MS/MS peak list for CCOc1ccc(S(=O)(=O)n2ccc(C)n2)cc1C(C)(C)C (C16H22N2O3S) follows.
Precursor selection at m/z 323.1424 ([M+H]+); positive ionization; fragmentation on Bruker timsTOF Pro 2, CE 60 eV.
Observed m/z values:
77.040 28
91.055 53
105.071 100
121.066 39
133.066 85
134.073 71
154.009 44
182.041 42
